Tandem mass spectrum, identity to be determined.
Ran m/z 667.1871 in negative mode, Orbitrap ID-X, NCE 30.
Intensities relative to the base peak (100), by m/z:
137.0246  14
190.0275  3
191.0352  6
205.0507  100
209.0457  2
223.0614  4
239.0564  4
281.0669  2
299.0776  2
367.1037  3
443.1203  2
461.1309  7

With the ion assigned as [M-H]-, the free molecule has mass 667.1871 + 1.0073 = 668.1944.
Tolerance 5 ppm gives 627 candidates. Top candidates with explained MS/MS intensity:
C25H37ClN4O15 0.0 ppm, 100%
C33H26F2N8O6 +0.1 ppm, 100%
C24H37N4O16P +0.2 ppm, 100%
C30H36O17 -1.3 ppm, 100%
Rather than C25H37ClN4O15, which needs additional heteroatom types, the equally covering C30H36O17 is selected (-1.3 ppm, RDBE 13).
Formulas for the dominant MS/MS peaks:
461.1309 C19H25O13-, loss of C11H10O4
239.0564 C11H11O6-, loss of C19H24O11
223.0614 C11H11O5-, loss of C19H24O12
205.0507 C11H9O4-, loss of C19H26O13
191.0352 C10H7O4-, loss of C20H28O13
137.0246 C7H5O3-, loss of C23H30O14
Structural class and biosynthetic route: Shikimates and Phenylpropanoids > Phenylpropanoids (C6-C3)
Genus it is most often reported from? Polygala
Best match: Tenuifoliside B (C30H36O17), SMILES COc1cc(C=CC(=O)OC2C(O)C(CO)OC2(CO)OC2OC(COC(=O)c3ccc(O)cc3)C(O)C(O)C2O)cc(OC)c1O
